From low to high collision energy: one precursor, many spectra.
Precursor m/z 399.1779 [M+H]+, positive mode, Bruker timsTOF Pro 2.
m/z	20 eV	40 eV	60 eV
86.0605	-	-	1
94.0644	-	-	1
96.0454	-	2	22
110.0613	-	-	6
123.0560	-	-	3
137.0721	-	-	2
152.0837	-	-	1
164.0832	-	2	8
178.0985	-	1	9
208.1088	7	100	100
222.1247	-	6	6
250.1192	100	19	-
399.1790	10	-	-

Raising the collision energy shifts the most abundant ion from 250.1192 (C12H16N3O3+) to 208.1088 (C10H14N3O2+).
FRAGMENTS: 250.1192 C12H16N3O3+; 208.1088 C10H14N3O2+
FORMULA: C19H22N6O4
SMILES: Cc1nc(N2CCOCC2)[nH]c(=O)c1CCC(=O)Nc1ccc2[nH]c(=O)[nH]c2c1
